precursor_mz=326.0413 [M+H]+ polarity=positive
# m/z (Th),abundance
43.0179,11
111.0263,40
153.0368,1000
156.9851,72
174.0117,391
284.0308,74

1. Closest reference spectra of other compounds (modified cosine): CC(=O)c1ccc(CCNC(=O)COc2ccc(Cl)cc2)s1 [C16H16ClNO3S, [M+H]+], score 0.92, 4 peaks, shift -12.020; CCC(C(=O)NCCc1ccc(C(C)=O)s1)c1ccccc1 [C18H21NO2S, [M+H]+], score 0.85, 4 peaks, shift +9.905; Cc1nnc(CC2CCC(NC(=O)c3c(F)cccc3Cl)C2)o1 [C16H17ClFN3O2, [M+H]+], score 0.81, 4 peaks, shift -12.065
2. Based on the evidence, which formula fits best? C15H13ClFNO2S
3. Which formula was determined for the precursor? C15H14ClFNO2S+
4. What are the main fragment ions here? 284.0308 C13H12ClFNOS+, 174.0117 C7H6ClFNO+, 156.9851 C7H3ClFO+, 153.0368 C8H9OS+, 111.0263 C6H7S+
5. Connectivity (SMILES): CC(=O)c1ccc(CCNC(=O)c2c(F)cccc2Cl)s1
6. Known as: N-(2-(5-acetylthiophen-2-yl)ethyl)-2-chloro-6-fluorobenzamide
7. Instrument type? Orbitrap ID-X
8. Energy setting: NCE 20
